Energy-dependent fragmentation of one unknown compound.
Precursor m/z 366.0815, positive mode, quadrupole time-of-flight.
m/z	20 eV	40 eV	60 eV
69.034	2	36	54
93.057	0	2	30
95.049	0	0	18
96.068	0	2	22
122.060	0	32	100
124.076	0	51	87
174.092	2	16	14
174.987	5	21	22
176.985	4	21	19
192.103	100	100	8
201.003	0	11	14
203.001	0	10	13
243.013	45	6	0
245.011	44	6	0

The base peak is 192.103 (C11H14NO2+) when the collision energy is low and 122.060 (C7H8NO+) when it is high.
1. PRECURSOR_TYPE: [M+H]+
2. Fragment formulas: 243.013 C9H12BrN2O+, 201.003 C7H10BrN2+, 192.103 C11H14NO2+, 174.987 C5H8BrN2+, 174.092 C11H12NO+, 124.076 C7H10NO+, 122.060 C7H8NO+, 96.068 C5H8N2+
3. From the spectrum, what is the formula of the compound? C16H20BrN3O2
4. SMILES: COc1ccc(NC(=O)CC(C)n2nc(C)c(Br)c2C)cc1
5. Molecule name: 3-(4-bromo-3,5-dimethyl-1H-pyrazol-1-yl)-N-(4-methoxyphenyl)butanamide
